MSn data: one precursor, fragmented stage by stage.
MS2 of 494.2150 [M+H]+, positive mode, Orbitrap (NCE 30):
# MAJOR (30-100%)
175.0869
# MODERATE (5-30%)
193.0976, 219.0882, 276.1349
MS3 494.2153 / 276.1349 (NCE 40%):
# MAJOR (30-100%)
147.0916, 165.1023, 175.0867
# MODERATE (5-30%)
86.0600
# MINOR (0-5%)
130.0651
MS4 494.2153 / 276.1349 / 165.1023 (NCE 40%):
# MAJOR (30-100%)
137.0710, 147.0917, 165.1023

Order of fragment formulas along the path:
C24H28N7O5+, minus C10H10N4O2 gives C14H18N3O3+, minus C5H5NO2 gives C9H13N2O+
1. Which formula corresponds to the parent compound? C24H27N7O5
2. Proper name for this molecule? FGFR4-IN-1
3. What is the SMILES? COCCNc1cc(NC(=O)N2CCCc3cc(CN4CCOCC4=O)c(C=O)nc32)ncc1C#N
